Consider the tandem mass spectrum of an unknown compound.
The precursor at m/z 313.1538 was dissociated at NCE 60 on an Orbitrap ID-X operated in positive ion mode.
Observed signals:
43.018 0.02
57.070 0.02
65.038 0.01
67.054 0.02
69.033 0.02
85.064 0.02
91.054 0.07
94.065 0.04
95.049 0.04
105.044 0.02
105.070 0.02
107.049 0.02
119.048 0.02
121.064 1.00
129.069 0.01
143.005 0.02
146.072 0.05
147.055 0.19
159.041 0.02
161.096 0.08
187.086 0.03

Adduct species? [M+H]+. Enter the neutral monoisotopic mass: 312.1474. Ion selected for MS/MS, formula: C18H21N2O3+. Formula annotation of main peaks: 161.096 C11H13O+; 147.055 C8H7N2O+; 146.072 C10H10O+; 121.064 C8H9O+; 95.049 C6H7O+; 91.054 C7H7+. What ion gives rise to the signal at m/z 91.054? C7H7+. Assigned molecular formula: C18H20N2O3. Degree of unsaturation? 10. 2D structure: c1(NCC(C)(O)Cc2ccc(OC)cc2)nc2ccccc2o1.
